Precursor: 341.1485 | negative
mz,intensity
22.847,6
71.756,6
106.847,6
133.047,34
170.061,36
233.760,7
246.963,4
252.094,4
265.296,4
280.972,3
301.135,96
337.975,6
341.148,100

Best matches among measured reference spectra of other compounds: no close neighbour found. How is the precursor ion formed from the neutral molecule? [M-H]-. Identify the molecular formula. C17H21F3N2O2. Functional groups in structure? amide; benzene ring; trifluoromethyl. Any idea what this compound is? 2-methyl-N-[({2-[2-(trifluoromethyl)phenyl]cyclopropyl}carbamoyl)methyl]butanamide. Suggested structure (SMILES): CCC(C)C(=O)NCC(=O)NC1CC1c1ccccc1C(F)(F)F. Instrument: Bruker timsTOF Pro 2. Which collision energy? stepped 20/40/60 eV. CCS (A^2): 191.5.
